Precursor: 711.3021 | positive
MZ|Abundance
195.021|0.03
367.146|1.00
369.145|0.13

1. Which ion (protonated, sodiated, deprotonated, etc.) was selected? [2M+Na]+
2. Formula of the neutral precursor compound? C19H24N2O2S
3. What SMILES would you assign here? COCc1ncsc1C(=O)NC1CC(C)(C)CCc2ccccc21
4. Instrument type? Bruker timsTOF Pro 2
5. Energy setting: 60 eV
6. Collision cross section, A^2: 263.1
